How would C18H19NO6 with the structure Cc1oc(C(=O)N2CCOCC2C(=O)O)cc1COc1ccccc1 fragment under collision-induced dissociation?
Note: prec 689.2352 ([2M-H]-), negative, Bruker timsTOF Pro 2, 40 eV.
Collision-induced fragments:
strong (>30%): 231.0672 344.1167
medium (5-30%): 93.0352
weak (<5%): 187.0762 250.0728
Collision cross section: 252.9
